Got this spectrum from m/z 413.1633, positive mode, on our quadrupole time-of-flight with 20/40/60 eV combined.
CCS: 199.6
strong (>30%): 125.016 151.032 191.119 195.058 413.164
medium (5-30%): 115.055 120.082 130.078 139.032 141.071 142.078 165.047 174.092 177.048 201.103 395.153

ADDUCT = [M+H]+
FORMULA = C23H25ClN2O3
SMILES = Cc1ccc(N2CCC(NC(=O)C3(c4ccccc4Cl)CCOCC3)C2=O)cc1
